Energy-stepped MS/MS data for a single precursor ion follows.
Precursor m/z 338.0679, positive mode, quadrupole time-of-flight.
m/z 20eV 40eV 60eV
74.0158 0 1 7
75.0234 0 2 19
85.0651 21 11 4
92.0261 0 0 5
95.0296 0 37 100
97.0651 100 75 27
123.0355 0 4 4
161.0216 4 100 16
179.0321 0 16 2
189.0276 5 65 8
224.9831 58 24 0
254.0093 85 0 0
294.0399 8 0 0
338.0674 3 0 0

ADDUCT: [M+H-H2O]+
FORMULA: C13H16F3NO5S
SMILES: CC1OCCC1(O)CNS(=O)(=O)c1cccc(OC(F)(F)F)c1
